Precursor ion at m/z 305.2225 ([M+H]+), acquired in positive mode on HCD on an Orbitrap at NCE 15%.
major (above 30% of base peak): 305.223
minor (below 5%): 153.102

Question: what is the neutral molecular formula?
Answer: C18H28N2O2
Question: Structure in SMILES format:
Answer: C1CCCCC(CCC(=O)N2CCC(c3cnco3)CC2)C1
